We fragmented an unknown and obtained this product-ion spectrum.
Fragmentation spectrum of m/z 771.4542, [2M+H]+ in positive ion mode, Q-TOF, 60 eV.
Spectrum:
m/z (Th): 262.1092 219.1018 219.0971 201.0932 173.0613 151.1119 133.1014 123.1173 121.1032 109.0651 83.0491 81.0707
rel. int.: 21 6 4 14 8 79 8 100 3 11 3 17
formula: C23H31NO4
groups: amide; benzene ring
smiles: CC(C)=CC1C(C(=O)NCC2(c3ccc4c(c3)OCO4)CCOCC2)C1(C)C
